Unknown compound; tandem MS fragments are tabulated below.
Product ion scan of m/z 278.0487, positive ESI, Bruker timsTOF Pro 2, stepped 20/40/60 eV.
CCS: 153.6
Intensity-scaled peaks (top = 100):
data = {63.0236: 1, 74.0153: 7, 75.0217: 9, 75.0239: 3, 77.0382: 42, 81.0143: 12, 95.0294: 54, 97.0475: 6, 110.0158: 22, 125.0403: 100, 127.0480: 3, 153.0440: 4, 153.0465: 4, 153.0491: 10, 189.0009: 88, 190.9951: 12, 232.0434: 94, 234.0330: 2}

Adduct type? [M+H]+
Empirical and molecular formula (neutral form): C10H12FNO5S
Can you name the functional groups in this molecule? carboxylic acid, methoxy, sulfonamide, benzene ring, aryl fluoride
Connectivity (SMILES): COc1cc(S(=O)(=O)N(C)CC(=O)O)ccc1F
What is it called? 2-(N-methyl-4-fluoro-3-methoxybenzenesulfonamido)acetic acid
